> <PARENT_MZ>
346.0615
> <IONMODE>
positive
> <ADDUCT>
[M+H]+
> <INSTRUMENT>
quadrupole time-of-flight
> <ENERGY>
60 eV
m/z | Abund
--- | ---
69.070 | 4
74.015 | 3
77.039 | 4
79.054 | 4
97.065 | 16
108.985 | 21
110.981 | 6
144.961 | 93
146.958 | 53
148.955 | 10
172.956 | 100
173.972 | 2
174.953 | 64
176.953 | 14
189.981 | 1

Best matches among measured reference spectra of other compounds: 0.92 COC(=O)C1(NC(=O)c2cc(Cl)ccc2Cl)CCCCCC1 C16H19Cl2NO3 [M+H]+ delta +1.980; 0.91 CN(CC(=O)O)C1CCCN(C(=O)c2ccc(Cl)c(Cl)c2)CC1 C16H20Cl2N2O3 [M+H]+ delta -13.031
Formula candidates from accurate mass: C9H6F3N9O3 (-1.0 ppm), C15H17Cl2NO4 (+2.2 ppm), C11H15ClF3N3O2S (+4.8 ppm), C13H16Cl2F3NO2 (+9.3 ppm), C14H8FN5O5 (+9.5 ppm); 106 CHNOPSFCl formulas within 10 ppm
Determine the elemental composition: C15H17Cl2NO4
Parent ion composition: C15H18Cl2NO4+
Which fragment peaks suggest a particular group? 77.039 = phenyl
Putative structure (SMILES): COC(=O)C1(CNC(=O)c2cc(Cl)ccc2Cl)CCOCC1
Name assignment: methyl 4-{[(2,5-dichlorophenyl)formamido]methyl}oxane-4-carboxylate
